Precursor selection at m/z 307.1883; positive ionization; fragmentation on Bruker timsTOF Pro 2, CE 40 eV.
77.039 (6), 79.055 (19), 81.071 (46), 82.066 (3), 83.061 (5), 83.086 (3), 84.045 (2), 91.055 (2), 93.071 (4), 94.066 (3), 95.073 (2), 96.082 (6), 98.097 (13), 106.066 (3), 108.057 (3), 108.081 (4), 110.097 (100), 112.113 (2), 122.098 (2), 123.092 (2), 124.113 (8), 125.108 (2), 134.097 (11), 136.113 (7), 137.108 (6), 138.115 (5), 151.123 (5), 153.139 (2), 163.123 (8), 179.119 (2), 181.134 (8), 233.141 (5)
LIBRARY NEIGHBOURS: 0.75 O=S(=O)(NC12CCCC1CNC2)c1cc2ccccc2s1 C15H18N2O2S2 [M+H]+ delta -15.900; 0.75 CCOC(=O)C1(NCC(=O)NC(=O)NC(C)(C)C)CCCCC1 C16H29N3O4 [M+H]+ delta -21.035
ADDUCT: [M+H]+
FORMULA: C14H22N6O2
FRAGMENTS: 181.134 C10H17N2O+, 110.097 C7H12N+, 98.097 C6H12N+, 96.082 C6H10N+, 83.061 C4H7N2+, 81.071 C6H9+, 79.055 C6H7+, 77.039 C6H5+
SMILES: CCc1noc(CNC2CCCCC2n2cc(CO)nn2)n1
